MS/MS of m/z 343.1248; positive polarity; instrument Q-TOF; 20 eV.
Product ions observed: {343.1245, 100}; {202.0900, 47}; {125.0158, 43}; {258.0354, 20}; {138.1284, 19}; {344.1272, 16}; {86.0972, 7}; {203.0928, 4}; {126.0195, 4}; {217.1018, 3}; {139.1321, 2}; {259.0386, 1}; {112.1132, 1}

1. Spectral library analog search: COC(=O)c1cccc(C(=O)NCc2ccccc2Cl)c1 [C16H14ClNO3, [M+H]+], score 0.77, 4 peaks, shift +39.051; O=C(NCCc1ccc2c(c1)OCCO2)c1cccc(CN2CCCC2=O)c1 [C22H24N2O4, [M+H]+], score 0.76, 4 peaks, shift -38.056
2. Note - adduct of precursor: [M+H]+
3. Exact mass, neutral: 342.1169
4. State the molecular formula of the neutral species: C16H23ClN2O2S
5. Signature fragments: 125.0158 = chlorobenzyl
6. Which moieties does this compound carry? sulfone; secondary amine; tertiary amine; benzene ring; piperidine; aryl chloride
7. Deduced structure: O=S1(=O)CC(NCc2ccc(Cl)cc2)C(N2CCCCC2)C1
